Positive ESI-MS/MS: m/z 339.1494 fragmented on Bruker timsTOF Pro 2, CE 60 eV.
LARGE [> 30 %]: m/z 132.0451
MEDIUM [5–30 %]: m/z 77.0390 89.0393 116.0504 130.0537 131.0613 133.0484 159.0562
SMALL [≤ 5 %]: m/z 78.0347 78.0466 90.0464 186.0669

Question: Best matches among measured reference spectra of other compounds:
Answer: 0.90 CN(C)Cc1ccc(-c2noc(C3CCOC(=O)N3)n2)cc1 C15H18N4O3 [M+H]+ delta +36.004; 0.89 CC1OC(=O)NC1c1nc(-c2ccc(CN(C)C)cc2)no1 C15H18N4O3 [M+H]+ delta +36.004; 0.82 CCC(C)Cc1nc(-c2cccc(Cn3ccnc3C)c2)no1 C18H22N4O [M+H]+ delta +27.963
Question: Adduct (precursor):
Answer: [M+H]+
Question: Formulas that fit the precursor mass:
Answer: C16H28Cl2O3 (+1.7 ppm), C15H22N4O3S (+2.5 ppm), C13H24F5O2P (-3.8 ppm), C18H18F4N2 (+4.5 ppm), C15H22F4N2S (-5.5 ppm); 52 CHNOPSFCl formulas within 10 ppm
Question: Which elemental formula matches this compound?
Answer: C15H22N4O3S
Question: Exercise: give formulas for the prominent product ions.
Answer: 131.0613 C8H7N2+, 130.0537 C8H6N2+, 116.0504 C8H6N+
Question: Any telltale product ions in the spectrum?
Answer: 77.0390 = phenyl
Question: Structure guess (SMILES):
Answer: CN(C)Cc1ccc(-c2noc(C(C)NS(=O)(=O)CC)n2)cc1
